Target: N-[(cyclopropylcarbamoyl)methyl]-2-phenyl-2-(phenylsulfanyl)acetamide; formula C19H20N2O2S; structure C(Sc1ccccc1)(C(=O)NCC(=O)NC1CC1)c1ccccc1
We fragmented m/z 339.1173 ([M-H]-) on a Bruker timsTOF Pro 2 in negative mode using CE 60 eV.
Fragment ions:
77.0391: 55 C6H5-
109.0093: 115
109.0141: 110 C6H5S-
117.0333: 24 C8H5O-
121.0125: 269 C7H5S-
122.0194: 1000 C7H6S-
139.0481: 31 C7H9NS-
139.0528: 28 C6H7N2O2-
149.0074: 36 C8H5OS-
165.0705: 73
165.0730: 42
198.0484: 88
198.0511: 26 C13H10S-
199.0566: 112
199.0632: 53 C12H9NO2-
200.0667: 35 C13H12S-
